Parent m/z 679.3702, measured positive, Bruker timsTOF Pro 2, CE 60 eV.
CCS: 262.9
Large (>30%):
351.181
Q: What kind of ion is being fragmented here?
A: [2M+Na]+
Q: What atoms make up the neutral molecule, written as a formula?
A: C18H24N4O2
Q: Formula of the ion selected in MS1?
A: C36H48N8NaO4+
